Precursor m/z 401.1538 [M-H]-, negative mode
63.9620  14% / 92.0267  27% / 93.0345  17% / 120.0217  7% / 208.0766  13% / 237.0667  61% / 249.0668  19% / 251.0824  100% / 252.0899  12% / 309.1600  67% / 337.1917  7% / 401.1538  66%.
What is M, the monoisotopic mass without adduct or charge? 402.1613
Candidate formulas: C21H26N2O4S (-0.6 ppm), C10H22F3N10O2P (-1.5 ppm), C15H32Cl2N4O2S (-3.0 ppm), C11H27N6O8P (-4.3 ppm); 70 CHNOPSFCl formulas within 5 ppm
Identify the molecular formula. C21H26N2O4S
Give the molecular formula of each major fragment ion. 309.1600 C19H21N2O2-; 252.0899 C15H12N2O2-; 251.0824 C15H11N2O2-; 237.0667 C14H9N2O2-; 208.0766 C14H10NO-; 93.0345 C6H5O-; 92.0267 C6H4O-; 63.9620 O2S-
Precursor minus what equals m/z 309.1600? C2H4O2S
Structure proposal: c1cc(C(=O)Nc2cc(N3CCCS3(=O)=O)ccc2C)ccc1OCCCC
Instrument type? Orbitrap ID-X, MSn scans merged into one pseudo-MS2
Which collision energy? stepped or merged NCE 20/40/45/60
